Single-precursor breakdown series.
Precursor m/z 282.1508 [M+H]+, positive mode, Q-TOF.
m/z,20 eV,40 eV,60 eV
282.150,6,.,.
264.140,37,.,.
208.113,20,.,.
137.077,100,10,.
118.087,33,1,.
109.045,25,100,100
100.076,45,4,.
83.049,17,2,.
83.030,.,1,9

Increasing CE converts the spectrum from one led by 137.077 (C9H10F+) to one led by 109.045 (C7H6F+).
FORMULA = C15H20FNO3
SMILES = CCC(C(=O)NC(C)C(C)C(=O)O)c1ccc(F)cc1
